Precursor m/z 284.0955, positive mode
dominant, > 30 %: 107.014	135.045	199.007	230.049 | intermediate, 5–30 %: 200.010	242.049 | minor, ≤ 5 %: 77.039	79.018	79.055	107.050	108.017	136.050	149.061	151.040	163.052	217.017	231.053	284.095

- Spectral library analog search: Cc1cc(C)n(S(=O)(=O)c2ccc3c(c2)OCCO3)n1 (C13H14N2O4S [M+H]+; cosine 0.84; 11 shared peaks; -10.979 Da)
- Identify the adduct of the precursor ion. [M+H]+
- Neutral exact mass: 283.0878
- Possible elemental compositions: C13H17NO4S (+1.4 ppm), C12H20Cl2FNO (-8.4 ppm), C17H9N5 (+8.6 ppm); 27 CHNOPSFCl formulas within 10 ppm
- What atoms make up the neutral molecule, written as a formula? C13H17NO4S
- For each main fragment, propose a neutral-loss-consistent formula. 230.049 C9H12NO4S+, 199.007 C8H7O4S+, 107.014 C6H3O2+
- What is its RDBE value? 6
- Inferred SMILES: CN(C1CCC1)S(=O)(=O)c1cccc2c1OCCO2
- Instrument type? Bruker timsTOF Pro 2
- Which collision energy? stepped 20/40/60 eV
- Collision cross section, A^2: 155.1
